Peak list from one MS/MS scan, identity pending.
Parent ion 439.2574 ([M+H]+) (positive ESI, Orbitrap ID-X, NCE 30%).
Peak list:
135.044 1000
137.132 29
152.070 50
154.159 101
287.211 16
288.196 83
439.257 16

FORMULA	C26H34N2O4
SMILES	COc1ccc(C(=O)NCC2(C)CC(NC(=O)c3ccc(OC)cc3)CC(C)(C)C2)cc1
